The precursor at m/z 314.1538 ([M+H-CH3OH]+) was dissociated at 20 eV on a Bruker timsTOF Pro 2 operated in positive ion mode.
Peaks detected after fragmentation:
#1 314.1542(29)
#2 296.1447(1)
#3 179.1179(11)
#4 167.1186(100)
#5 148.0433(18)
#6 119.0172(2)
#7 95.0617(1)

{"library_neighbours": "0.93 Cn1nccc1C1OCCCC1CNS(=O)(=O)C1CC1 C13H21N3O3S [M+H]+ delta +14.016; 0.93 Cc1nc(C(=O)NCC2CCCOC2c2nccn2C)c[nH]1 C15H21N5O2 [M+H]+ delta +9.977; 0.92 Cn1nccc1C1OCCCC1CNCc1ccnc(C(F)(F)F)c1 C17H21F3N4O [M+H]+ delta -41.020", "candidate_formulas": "C15H27N3O4S (+1.5 ppm), C18H24ClN5 (+2.1 ppm), C14H30Cl2FN3O (-6.5 ppm), C11H23N9O2S (+9.3 ppm), C12H23N7O5 (-9.6 ppm); 46 CHNOPSFCl formulas within 10 ppm", "formula": "C15H27N3O4S", "smiles": "COC(C)(C)CS(=O)(=O)NCC1CCCOC1c1ccnn1C"}
